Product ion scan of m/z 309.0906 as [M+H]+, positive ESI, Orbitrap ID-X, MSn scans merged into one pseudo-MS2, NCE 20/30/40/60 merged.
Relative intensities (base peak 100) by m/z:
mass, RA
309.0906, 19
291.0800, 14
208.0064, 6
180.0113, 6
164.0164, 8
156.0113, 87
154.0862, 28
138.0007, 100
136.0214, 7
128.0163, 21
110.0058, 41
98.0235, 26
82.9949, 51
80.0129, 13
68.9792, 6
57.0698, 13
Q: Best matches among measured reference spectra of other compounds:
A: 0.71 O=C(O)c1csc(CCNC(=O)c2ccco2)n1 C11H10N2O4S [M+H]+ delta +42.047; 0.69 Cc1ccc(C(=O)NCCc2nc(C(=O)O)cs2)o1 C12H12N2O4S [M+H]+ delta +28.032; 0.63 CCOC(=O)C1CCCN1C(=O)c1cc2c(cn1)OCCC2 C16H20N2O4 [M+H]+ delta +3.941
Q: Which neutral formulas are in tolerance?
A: C14H16N2O4S (+0.8 ppm), C14H13F5O2 (-0.8 ppm), C9H19F2O7P (-1.0 ppm), C14H14ClFN4O (-2.3 ppm), C8H19Cl2FN4O3 (+4.9 ppm); 34 CHNOPSFCl formulas within 5 ppm
Q: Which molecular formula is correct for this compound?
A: C14H16N2O4S
Q: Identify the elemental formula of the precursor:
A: C14H17N2O4S+
Q: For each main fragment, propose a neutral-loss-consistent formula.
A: 156.0113 C6H6NO2S+, 154.0862 C8H12NO2+, 138.0007 C6H4NOS+, 110.0058 C5H4NS+, 98.0235 C4H4NO2+
Q: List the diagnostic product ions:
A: 57.0698 = butyl cation
Q: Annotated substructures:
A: carboxylic acid, imide, thioether, pyridine
Q: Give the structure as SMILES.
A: CCCCN1C(=O)CC(Sc2ncccc2C(=O)O)C1=O
